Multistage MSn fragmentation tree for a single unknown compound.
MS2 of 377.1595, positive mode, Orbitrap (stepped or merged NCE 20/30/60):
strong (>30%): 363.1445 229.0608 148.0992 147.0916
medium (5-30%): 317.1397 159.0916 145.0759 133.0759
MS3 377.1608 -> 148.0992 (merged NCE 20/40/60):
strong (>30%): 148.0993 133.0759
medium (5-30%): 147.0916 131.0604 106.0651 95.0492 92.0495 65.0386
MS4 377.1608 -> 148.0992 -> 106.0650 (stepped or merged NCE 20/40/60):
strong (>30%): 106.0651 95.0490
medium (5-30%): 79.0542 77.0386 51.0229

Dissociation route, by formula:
C21H21N4O3+ -(C12H9N2O3)-> C9H12N2+ -(C2H4N)-> C7H8N+
Adduct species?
[M+H]+
Formula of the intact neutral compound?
C21H20N4O3
Structure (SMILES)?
COC(=O)c1cc(C(=O)N2CCN(C)c3ccccc32)n(-c2ccccc2)n1
